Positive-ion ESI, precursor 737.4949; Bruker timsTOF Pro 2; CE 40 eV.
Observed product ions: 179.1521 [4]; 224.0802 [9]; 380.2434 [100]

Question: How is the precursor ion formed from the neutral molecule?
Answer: [2M+Na]+
Question: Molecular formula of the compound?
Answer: C20H31N5O
Question: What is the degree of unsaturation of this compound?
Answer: 8
Question: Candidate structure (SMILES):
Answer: c12ccccc1c(CCNC(=O)NC1CCN(CC(C)C)CC1)nn2C
